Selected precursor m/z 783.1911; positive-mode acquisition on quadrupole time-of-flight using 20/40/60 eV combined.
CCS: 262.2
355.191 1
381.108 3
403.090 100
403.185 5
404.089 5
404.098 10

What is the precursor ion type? [2M+Na]+
What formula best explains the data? C18H18F2N2O3S
